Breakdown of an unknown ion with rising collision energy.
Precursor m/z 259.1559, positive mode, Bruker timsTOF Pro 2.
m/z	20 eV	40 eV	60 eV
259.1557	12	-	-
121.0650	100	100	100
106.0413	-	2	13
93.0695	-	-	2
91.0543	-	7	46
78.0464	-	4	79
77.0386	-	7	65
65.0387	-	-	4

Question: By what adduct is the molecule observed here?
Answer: [M+H]+
Question: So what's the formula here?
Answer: C14H18N4O
Question: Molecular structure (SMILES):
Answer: COc1ccc(CNc2nnc(C3CC3)n2C)cc1
Question: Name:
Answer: 5-cyclopropyl-N-[(4-methoxyphenyl)methyl]-4-methyl-4H-1,2,4-triazol-3-amine
